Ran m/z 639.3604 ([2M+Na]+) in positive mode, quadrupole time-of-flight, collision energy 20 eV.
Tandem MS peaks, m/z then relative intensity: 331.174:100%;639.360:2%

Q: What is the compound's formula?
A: C15H24N4O3
Q: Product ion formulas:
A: 331.174 C15H24N4NaO3+
